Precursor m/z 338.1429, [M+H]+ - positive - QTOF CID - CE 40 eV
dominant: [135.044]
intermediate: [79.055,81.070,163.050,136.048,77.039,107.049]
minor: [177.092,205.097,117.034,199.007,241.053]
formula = C17H23NO4S
smiles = Cc1ccc(S(=O)(=O)NCC2CC=CC2)cc1C(=O)OC(C)C
